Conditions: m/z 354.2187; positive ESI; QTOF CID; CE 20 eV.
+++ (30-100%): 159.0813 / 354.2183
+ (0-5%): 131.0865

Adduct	[M+H]+
Formula	C21H27N3O2
Groups	amide; benzene ring; piperidine
Smiles	C1CC(c2noc(C(C)C)n2)CN(C(=O)c2cccc3c2CCCC3)C1
